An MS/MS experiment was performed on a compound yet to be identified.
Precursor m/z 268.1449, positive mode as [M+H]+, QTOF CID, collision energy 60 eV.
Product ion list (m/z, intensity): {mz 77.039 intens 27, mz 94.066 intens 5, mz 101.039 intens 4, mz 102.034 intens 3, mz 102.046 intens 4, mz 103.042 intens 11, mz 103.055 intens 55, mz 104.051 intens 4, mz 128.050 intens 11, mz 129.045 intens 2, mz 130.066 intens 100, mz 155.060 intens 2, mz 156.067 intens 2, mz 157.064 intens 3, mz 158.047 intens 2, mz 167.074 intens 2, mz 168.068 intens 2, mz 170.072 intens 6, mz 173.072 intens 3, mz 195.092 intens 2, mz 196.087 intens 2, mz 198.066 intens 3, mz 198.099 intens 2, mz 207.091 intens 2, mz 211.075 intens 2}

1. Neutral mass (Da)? 267.1372
2. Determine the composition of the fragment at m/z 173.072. C10H9N2O+
3. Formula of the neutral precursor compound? C16H17N3O
4. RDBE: 10
5. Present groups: nitrile; benzene ring
6. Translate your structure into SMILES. CCc1ccccc1-c1noc(C2(C#N)CCCC2)n1
